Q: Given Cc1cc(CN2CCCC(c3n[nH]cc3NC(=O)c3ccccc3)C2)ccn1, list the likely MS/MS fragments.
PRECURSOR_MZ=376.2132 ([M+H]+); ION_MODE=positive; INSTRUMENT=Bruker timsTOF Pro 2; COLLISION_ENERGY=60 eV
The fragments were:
over 30%: [77.039 [C6H5+] 105.034 [C7H5O+] 106.066 [C7H8N+]]
5 to 30%: [79.055 [C6H7+] 94.065 [C6H8N+] 121.077 [C7H9N2+] 122.035 [C5H4N3O+] 122.084 [C7H10N2+]]
up to 5%: [93.058 [C6H7N+] 119.060 [C7H7N2+] 133.076 [C8H9N2+] 148.087 [C8H10N3+] 150.104 [C8H12N3+] 175.123 [C11H15N2+] 237.115 [C14H13N4+]]
